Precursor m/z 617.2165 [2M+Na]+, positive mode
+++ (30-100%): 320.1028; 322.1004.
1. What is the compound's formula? C15H20ClNO3
2. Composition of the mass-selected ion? C30H40Cl2N2NaO6+
3. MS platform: Bruker timsTOF Pro 2
4. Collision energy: stepped 20/40/60 eV
5. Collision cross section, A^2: 239.6
